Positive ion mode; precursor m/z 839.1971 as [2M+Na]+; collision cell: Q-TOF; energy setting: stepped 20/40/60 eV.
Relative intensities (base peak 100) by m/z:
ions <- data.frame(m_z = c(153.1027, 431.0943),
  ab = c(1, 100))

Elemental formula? C18H15F3N4O4. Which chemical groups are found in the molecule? ester; amide; benzene ring; pyrazole; trifluoromethyl. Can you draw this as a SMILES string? CCOC(=O)c1cnn(-c2ccc(C(=O)NCc3ccon3)cc2)c1C(F)(F)F.
